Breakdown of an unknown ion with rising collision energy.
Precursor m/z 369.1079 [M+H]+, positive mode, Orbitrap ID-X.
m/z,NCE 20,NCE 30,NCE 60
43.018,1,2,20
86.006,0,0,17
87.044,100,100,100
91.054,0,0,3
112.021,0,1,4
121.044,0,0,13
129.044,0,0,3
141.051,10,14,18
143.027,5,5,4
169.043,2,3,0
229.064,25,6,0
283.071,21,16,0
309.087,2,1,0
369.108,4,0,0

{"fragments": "283.071 C13H13F2N2OS+, 229.064 C9H13N2O3S+, 141.051 C8H7F2+, 121.044 C8H6F+, 87.044 C4H7O2+, 86.006 C3H4NS+, 43.018 C2H3O+", "formula": "C17H18F2N2O3S", "smiles": "CC(c1cc(F)ccc1F)N(C)C(=O)c1cnc(C2(C)OCCO2)s1"}
